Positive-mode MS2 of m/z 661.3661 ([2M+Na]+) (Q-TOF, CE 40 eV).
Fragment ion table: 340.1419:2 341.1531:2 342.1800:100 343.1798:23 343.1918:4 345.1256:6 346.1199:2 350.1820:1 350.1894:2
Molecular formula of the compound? C17H25N3O3.
